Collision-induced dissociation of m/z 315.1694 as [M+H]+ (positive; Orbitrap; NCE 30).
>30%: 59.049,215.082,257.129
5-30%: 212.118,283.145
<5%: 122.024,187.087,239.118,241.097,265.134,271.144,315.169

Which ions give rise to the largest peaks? 283.145 C17H19N2O2+, 257.129 C15H17N2O2+, 239.118 C15H15N2O+, 215.082 C12H11N2O2+, 59.049 C3H7O+. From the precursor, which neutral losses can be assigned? CH4O (methanol) to 283.145. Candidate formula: C18H22N2O3. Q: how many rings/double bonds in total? 9. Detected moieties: amide; methoxy; benzene ring; pyridine. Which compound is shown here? N-(2-isopropylphenyl)-2-(2-methoxyethoxy)isonicotinamide. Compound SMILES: COCCOc1cc(C(=O)Nc2ccccc2C(C)C)ccn1.
